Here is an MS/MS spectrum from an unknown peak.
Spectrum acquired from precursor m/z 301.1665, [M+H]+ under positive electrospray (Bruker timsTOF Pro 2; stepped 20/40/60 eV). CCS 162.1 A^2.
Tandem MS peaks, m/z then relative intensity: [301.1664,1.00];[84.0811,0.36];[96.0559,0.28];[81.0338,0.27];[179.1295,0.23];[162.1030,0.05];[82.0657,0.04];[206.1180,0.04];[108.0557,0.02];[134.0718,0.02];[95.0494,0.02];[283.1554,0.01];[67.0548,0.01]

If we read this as [M+H]+, the neutral should be 301.1665 - 1.0073 = 300.1592 Da.
10 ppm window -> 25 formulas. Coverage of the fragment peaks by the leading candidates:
C13H21FN4O3 -1.8 ppm, 100%
C16H20N4O2 +2.0 ppm, 100%
C14H25N2O3P -3.5 ppm, 100%
C9H17FN10O +7.1 ppm, 100%
Equally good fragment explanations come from C16H20N4O2 and C13H21FN4O3. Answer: C16H20N4O2, with +2.0 ppm error and RDBE 9.
Fragment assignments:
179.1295 C9H15N4+, loss of C7H6O2
162.1030 C9H12N3+, loss of C7H9NO2
96.0559 C4H6N3+, loss of C12H15NO2
84.0811 C5H10N+, loss of C11H11N3O2; tetrahydropyridinium (piperidine type)
81.0338 C5H5O+, loss of C11H16N4O
Suggested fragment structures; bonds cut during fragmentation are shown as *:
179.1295 *N1CCC(Nc2cccnn2)CC1
162.1030 *CCC(CC*)Nc1cccnn1
96.0559 *Nc1cccnn1
84.0811 *C1CCN(*)CC1
Formula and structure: C16H20N4O2; O=C(CCc1ccco1)N1CCC(Nc2cccnn2)CC1
